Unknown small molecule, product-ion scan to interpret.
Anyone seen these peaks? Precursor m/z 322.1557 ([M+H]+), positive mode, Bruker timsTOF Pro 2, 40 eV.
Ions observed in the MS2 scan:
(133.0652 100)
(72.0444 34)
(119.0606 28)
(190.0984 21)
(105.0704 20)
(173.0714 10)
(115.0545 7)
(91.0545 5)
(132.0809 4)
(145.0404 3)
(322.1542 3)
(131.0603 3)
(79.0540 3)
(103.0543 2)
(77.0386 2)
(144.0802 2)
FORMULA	C19H19N3O2
SMILES	O=C(CCn1cnc2ccccc21)NC1c2ccccc2CC1O
NAME	3-(1H-1,3-benzodiazol-1-yl)-N-[(1S,2R)-2-hydroxy-2,3-dihydro-1H-inden-1-yl]propanamide
